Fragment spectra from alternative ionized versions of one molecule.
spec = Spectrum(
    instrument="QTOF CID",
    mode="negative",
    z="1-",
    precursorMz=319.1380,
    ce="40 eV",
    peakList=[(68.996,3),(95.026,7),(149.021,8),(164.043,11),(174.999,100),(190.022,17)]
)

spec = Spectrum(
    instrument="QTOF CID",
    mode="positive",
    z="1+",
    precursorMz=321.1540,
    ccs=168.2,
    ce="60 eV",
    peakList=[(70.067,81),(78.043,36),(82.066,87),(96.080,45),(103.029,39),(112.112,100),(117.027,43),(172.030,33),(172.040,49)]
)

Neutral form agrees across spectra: 320.1453 from 319.1380 as [M-H]-, 320.1467 from 321.1540 as [M+H]+.
Formula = C13H19F3N4O2
Fragments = from the [M-H]- precursor, 164.043 C5H5F3N3-
Smiles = Cn1cc(NC(=O)N(CC(C)(C)O)C2CC2)c(C(F)(F)F)n1
